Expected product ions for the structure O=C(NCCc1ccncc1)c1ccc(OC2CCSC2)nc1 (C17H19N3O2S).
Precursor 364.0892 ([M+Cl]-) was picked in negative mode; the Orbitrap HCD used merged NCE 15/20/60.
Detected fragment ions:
[167.061,100]
[199.087,47]
[44.998,9]
[242.092,8]
[137.035,5]
[92.050,5]
[94.029,3]
